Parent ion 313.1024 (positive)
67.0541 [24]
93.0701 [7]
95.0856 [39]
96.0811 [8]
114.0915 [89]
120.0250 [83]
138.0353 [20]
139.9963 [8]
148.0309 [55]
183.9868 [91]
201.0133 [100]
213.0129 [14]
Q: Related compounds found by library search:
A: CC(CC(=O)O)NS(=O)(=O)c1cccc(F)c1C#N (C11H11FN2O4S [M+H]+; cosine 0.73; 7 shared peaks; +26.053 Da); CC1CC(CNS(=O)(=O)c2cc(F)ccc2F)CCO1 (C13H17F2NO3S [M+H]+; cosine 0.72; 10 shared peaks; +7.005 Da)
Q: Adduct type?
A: [M+H]+
Q: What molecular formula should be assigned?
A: C14H17FN2O3S
Q: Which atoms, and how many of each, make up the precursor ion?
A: C14H18FN2O3S+
Q: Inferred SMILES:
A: CC1CCC(CO)CN1S(=O)(=O)c1cccc(F)c1C#N
Q: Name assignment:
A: 2-fluoro-6-{[5-(hydroxymethyl)-2-methylpiperidin-1-yl]sulfonyl}benzonitrile
Q: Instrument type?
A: Bruker timsTOF Pro 2
Q: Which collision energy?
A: 40 eV
Q: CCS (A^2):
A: 159.0
